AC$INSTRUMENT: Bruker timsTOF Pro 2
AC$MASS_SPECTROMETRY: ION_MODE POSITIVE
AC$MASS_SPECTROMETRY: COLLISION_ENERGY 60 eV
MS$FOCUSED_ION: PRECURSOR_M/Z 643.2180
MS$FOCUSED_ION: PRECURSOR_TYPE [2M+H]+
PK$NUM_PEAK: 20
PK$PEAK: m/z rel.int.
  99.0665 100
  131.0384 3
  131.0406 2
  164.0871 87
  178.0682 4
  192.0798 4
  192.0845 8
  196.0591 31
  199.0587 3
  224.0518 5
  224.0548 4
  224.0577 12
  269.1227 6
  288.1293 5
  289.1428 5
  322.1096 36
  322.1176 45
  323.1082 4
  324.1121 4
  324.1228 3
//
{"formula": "C14H16FN5OS", "name": "3-[(5-amino-4-methyl-4H-1,2,4-triazol-3-yl)sulfanyl]-1-(2-fluorophenyl)piperidin-2-one", "smiles": "Cn1c(N)nnc1SC1CCCN(c2ccccc2F)C1=O"}
